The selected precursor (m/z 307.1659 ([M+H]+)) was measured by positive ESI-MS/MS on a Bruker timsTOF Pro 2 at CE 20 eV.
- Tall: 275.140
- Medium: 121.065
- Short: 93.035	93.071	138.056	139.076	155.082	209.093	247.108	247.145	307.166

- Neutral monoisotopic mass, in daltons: 306.1580
- Formula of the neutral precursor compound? C16H22N2O4
- SMILES: COC(=O)C1C2CCC(C2)C1NC(=O)c1ncoc1C(C)C
- Name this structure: methyl 3-[5-(propan-2-yl)-1,3-oxazole-4-amido]bicyclo[2.2.1]heptane-2-carboxylate
